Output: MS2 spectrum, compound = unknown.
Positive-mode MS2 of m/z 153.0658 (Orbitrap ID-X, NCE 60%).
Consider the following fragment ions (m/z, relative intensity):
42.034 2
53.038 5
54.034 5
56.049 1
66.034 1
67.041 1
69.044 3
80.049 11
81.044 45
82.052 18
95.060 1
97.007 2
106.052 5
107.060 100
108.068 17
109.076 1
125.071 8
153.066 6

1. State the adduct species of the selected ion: [M+H]+
2. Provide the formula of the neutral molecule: C7H8N2O2
3. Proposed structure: O=C(O)C1CCc2nccn21
